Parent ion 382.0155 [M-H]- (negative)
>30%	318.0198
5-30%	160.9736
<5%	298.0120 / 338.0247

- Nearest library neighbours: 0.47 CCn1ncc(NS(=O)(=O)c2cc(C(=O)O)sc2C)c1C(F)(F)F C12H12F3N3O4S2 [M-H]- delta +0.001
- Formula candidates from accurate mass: C14H16ClF2NO3S2 (-0.1 ppm), C12H12F3N3O4S2 (+1.7 ppm), C13H13F3NO5PS (+6.2 ppm), C15H6ClF4N5O (+8.0 ppm); 179 CHNOPSFCl formulas within 10 ppm
- Anyone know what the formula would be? C12H12F3N3O4S2
- Substructures: carboxylic acid; sulfonamide; thiophene; pyrazole; trifluoromethyl
- Give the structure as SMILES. Cc1cc(S(=O)(=O)Nc2cc(C)n(CC(F)(F)F)n2)sc1C(=O)O
- Record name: 3-methyl-5-{[5-methyl-1-(2,2,2-trifluoroethyl)-1H-pyrazol-3-yl]sulfamoyl}thiophene-2-carboxylic acid
- Instrument: Bruker timsTOF Pro 2
- CE: 20 eV
- CCS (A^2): 190.0
